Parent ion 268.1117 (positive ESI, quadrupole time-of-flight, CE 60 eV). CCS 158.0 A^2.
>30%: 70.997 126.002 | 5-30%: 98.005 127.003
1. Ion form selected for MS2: [M+H]+
2. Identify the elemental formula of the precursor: C12H18N3O2S+
3. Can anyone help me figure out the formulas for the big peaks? 126.002 C5H4NOS+, 98.005 C4H4NS+
4. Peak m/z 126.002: C5H4NOS+
5. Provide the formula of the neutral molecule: C12H17N3O2S
6. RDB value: 6
7. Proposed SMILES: N(CC(=O)N1CCCCC1)C(=O)c1scnc1C
